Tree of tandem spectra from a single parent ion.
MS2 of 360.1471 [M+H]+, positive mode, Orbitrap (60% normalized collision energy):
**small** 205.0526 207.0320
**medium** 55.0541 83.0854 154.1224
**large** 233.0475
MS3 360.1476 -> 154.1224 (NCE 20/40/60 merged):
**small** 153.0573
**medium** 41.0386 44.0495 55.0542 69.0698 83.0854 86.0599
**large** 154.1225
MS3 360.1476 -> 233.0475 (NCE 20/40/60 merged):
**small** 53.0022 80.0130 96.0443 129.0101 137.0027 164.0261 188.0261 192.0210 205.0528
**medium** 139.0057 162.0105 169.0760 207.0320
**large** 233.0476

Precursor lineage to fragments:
C19H23ClN3O2+ -(C10H7ClN2O)-> C9H16NO+
C19H23ClN3O2+ -(C7H13NO)-> C12H10ClN2O+
1. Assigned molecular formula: C19H22ClN3O2
2. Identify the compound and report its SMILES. O=C(CC1CCCC1)NCCn1nc(-c2ccc(Cl)cc2)ccc1=O
